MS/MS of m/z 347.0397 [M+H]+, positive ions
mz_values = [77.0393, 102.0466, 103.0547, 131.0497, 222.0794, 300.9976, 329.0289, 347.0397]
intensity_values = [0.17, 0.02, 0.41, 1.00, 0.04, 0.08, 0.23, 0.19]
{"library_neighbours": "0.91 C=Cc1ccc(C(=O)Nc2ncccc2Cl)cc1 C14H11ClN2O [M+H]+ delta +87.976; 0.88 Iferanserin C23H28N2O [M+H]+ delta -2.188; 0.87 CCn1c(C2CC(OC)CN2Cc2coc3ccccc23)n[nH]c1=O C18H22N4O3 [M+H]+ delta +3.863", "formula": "C16H15BrN2O2", "diagnostic_ions": "77.0393 = phenyl", "groups": "amide; benzene ring; pyridine; aryl bromide", "smiles": "c1c(Br)c(=O)c(NC(=O)c2ccc(C=C)cc2)cn1CC", "instrument": "Bruker timsTOF Pro 2", "collision_energy": "stepped 20/40/60 eV", "ccs": "175.0"}
